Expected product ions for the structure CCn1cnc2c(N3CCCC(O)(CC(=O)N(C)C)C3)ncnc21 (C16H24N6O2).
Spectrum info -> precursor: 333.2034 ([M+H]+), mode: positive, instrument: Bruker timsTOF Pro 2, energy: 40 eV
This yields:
72.044=0.02 = C3H6NO+
148.062=0.03 = C6H6N5+
152.107=0.02 = C9H14NO+
164.094=0.05 = C7H10N5+
176.094=0.19 = C8H10N5+
214.109=0.03 = C11H12N5+
242.104=0.02 = C12H12N5O+
242.141=1.00 = C13H16N5+
246.135=0.06 = C12H16N5O+
270.135=0.09 = C14H16N5O+
315.193=0.03 = C16H23N6O+
CCS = 175.9
